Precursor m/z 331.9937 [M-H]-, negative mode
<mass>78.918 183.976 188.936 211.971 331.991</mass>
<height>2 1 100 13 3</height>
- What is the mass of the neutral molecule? 333.0012
- Neutral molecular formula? C12H13BrFNO4
- Peak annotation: 211.971 C8H7BrNO-, 188.936 C6H3BrFO-
- Name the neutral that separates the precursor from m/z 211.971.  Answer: C4H5FO3
- Connectivity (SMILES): CN(CCC(=O)O)C(=O)COc1ccc(Br)cc1F
- MS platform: Bruker timsTOF Pro 2
- Collision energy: 20 eV
- Collision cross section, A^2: 166.1
